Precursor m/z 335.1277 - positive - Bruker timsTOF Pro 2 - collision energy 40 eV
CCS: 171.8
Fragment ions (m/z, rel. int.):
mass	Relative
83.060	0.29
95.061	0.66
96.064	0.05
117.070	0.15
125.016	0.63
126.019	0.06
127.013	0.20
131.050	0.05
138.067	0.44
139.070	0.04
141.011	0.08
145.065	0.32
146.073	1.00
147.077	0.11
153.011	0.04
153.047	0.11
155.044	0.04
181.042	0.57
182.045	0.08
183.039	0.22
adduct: [M+H]+
formula: C16H19ClN4O2
smiles: Cn1cc(CNC(=O)NC2CCCOc3cc(Cl)ccc32)cn1
